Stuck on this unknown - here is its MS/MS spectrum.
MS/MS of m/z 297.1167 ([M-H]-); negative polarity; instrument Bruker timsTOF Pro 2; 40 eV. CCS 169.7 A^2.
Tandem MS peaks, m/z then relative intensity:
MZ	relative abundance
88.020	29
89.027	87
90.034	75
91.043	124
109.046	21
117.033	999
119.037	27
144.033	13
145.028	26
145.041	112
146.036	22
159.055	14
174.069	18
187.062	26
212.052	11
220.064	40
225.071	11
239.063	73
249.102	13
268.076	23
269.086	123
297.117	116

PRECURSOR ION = C16H14FN4O-
NEUTRAL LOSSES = C2H4 (ethylene) to 269.086
FORMULA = C16H15FN4O
RDBE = 11
SMILES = CCN(Cc1cccc(F)c1)C(=O)c1cccc2nn[nH]c12
NAME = N-ethyl-N-[(3-fluorophenyl)methyl]-1H-1,2,3-benzotriazole-7-carboxamide
